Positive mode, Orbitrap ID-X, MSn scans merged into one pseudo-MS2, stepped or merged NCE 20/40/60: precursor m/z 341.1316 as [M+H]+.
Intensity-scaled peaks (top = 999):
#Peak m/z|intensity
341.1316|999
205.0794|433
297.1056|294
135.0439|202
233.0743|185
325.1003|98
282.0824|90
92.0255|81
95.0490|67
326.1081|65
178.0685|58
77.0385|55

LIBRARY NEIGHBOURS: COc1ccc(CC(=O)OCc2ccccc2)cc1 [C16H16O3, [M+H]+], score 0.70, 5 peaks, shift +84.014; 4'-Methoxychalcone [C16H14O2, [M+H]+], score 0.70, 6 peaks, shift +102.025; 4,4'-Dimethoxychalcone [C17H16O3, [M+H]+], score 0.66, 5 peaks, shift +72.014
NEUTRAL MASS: 340.1245
CANDIDATE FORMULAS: C11H16N8O5 (-0.1 ppm), C19H20N2O2S (-0.7 ppm), C14H21ClN6S (+1.9 ppm), C13H23Cl2FN4O (+3.0 ppm), C20H21O3P (+4.4 ppm); 34 CHNOPSFCl formulas within 5 ppm
FORMULA: C19H20N2O2S
FRAGMENTS: 325.1003 C18H17N2O2S+, 297.1056 C17H17N2OS+, 282.0824 C16H14N2OS+, 233.0743 C12H13N2OS+, 205.0794 C11H13N2S+, 135.0439 C8H7O2+, 95.0490 C6H7O+, 92.0255 C6H4O+
SMILES: CCc1c(C)nc2sc(C(=O)c3ccc(OC)cc3)c(N)c2c1C
